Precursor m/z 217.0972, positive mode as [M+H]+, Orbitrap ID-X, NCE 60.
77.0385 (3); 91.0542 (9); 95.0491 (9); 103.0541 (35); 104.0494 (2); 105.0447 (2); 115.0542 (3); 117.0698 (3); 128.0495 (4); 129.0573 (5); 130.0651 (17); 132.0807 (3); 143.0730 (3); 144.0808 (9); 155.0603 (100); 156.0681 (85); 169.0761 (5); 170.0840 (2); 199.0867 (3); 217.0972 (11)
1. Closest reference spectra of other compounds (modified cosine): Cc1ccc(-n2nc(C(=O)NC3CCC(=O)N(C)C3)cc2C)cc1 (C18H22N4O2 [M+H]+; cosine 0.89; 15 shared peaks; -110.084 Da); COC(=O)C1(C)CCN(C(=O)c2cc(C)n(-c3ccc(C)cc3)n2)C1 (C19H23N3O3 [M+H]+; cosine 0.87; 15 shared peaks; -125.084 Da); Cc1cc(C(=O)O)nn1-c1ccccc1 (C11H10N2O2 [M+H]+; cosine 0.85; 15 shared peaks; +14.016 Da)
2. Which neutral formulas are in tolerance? C12H12N2O2 (+0.2 ppm), C9H16ClF3 (+3.1 ppm), C7H15F3N2S (-4.1 ppm), C7H13ClN6 (+4.2 ppm)
3. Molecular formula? C12H12N2O2
4. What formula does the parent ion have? C12H13N2O2+
5. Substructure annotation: carboxylic acid, benzene ring, pyrazole
6. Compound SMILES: c1cc(C)ccc1-n1nc(C(=O)O)cc1C
